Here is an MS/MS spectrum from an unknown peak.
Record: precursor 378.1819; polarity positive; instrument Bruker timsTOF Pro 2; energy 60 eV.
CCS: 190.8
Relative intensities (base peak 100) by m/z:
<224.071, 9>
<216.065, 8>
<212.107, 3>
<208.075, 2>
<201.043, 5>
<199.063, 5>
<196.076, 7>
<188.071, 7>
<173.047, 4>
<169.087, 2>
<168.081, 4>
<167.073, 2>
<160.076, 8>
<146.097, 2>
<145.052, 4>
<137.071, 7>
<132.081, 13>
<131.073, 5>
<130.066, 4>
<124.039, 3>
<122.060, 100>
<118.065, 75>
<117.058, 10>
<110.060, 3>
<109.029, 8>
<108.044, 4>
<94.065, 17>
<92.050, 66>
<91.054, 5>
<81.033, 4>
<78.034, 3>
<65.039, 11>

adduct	[M+H]+
fragments	132.081 C9H10N+, 122.060 C7H8NO+, 118.065 C8H8N+, 94.065 C6H8N+, 92.050 C6H6N+
formula	C22H23N3O3
rdbe	13
groups	amide, methoxy, aniline nitrogen, benzene ring, pyridine, furan
smiles	COc1ccncc1CNC(=O)c1occc1CN1c2ccccc2CC1C
name	N-[(4-methoxypyridin-3-yl)methyl]-3-[(2-methyl-2,3-dihydro-1H-indol-1-yl)methyl]furan-2-carboxamide
